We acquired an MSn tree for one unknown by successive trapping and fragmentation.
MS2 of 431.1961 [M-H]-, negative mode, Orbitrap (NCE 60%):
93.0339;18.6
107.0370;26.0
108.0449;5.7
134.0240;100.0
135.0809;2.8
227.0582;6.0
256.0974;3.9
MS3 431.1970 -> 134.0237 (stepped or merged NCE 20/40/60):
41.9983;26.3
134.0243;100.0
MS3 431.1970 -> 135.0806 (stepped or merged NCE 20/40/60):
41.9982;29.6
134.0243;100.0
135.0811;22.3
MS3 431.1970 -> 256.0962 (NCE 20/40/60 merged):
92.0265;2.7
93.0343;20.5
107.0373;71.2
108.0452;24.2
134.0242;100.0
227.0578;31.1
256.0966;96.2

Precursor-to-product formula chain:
C26H27N2O4- -(C19H23NO2)-> C7H4NO2-
C26H27N2O4- -(C11H13NO)-> C15H14NO3-
Proposed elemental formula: C26H28N2O4
Deduced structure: CCOc1ccccc1NC(=O)c1ccc(OCC(=O)Nc2ccccc2C(C)C)cc1
